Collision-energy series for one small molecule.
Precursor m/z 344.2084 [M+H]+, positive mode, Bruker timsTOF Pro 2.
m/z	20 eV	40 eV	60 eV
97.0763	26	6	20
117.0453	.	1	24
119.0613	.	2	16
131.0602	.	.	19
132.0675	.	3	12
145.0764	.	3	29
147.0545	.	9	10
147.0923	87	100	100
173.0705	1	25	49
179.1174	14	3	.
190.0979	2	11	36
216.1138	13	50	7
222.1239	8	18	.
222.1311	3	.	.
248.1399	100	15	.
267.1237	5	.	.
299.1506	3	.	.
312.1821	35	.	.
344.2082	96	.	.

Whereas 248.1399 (C13H18N3O2+) is the most intense fragment under gentle conditions, 147.0923 (C9H11N2+) prevails under harsh ones.
FRAGMENTS: 312.1821 C17H22N5O+, 248.1399 C13H18N3O2+, 222.1239 C11H16N3O2+, 216.1138 C12H14N3O+, 190.0979 C10H12N3O+, 179.1174 C10H15N2O+, 173.0705 C10H9N2O+, 147.0923 C9H11N2+
FORMULA: C18H25N5O2
SMILES: COC1CC(c2nc(C)c(C)[nH]2)N(c2ccc(C(=O)N(C)C)cn2)C1
NAME: 6-[(2S,4R)-2-(4,5-dimethyl-1H-imidazol-2-yl)-4-methoxypyrrolidin-1-yl]-N,N-dimethylpyridine-3-carboxamide
